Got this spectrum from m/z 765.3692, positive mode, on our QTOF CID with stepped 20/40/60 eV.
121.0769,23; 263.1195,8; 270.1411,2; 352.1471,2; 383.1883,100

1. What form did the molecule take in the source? [2M+H]+
2. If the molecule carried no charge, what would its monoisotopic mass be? 382.1805
3. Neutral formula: C21H23FN4O2
4. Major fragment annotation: 383.1883 C21H24FN4O2+, 263.1195 C14H16FN2O2+
5. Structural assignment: C(=O)(C1CC(=O)N(C)C1c1cccnc1)N1CCN(c2ccccc2F)CC1
6. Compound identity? rac-(4R,5R)-4-[4-(2-fluorophenyl)piperazine-1-carbonyl]-1-methyl-5-(pyridin-3-yl)pyrrolidin-2-one
